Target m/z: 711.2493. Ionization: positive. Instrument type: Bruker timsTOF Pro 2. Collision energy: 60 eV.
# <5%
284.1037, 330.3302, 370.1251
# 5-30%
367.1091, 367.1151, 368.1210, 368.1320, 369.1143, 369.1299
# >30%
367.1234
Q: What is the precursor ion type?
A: [2M+Na]+
Q: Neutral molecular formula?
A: C16H22ClFN2O3
